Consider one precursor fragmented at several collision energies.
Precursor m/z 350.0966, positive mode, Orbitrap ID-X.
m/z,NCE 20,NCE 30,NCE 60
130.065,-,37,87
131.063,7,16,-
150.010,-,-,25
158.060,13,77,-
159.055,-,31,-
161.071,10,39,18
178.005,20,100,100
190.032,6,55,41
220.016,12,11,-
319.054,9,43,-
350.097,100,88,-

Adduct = [M+H]+
Formula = C19H15N3O2S
Smiles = Cn1c(SCc2cc(=O)[nH]c3ccccc23)nc2ccccc2c1=O
